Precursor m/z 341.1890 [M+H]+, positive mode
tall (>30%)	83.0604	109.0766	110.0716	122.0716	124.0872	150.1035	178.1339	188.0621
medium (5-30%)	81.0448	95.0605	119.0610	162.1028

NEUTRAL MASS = 340.1812
CANDIDATE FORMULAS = C18H21FN6 (+1.6 ppm), C18H29O4P (+4.0 ppm), C12H26ClFN6O2 (+8.1 ppm); 41 CHNOPSFCl formulas within 10 ppm
FORMULA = C18H21FN6
PRECURSOR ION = C18H22FN6+
FRAGMENTS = 188.0621 C10H7FN3+, 122.0716 C6H8N3+, 110.0716 C5H8N3+
GROUPS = benzene ring, piperidine, pyrazole, pyrimidine, aryl fluoride
SMILES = Cc1cc(N2CCCC(Nc3ncnc4c(F)cccc34)C2)n(C)n1
NAME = N-[1-(1,3-dimethyl-1H-pyrazol-5-yl)piperidin-3-yl]-8-fluoroquinazolin-4-amine
INSTRUMENT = Bruker timsTOF Pro 2
COLLISION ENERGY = 60 eV
CCS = 178.8
